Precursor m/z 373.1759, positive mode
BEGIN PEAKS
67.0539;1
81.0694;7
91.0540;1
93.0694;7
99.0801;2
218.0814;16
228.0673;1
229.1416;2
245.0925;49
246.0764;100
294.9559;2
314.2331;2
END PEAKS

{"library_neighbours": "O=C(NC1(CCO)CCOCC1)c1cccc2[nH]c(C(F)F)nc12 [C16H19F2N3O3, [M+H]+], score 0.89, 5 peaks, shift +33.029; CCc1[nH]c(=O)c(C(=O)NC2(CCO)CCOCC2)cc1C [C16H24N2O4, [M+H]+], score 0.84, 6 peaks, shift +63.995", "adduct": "[M+H]+", "formula": "C20H24N2O5", "smiles": "COc1cccc(Oc2ccc(C(=O)NC3(CCO)CCOCC3)nc2)c1", "name": "N-[4-(2-hydroxyethyl)oxan-4-yl]-5-(3-methoxyphenoxy)pyridine-2-carboxamide", "instrument": "Orbitrap ID-X", "collision_energy": "NCE 30"}
